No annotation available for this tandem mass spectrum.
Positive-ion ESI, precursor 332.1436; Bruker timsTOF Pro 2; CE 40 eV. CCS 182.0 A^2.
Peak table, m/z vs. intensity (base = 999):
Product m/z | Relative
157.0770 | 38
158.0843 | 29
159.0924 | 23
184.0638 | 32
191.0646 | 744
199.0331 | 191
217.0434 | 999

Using [M+H]+, the arithmetic 332.1436 - 1.0073 gives 331.1363 Da for M.
Mass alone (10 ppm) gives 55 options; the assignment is C17H21N3O2S, error +2.6 ppm, RDBE 9.
Interpreting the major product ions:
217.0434 C11H9N2OS+, loss of C6H13NO
199.0331 C11H7N2S+, loss of C6H15NO2
191.0646 C10H11N2S+, loss of C7H11NO2
184.0638 C11H8N2O+, loss of C6H14NOS
Portions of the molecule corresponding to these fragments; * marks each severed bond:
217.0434 *C(=O)Nc1cccnc1-c1ccc(C)s1
191.0646 *Nc1cccnc1-c1ccc(C)s1
With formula C17H21N3O2S, the structure that explains the spectrum is Cc1ccc(-c2ncccc2NC(=O)NC2CCCOCC2)s1.
A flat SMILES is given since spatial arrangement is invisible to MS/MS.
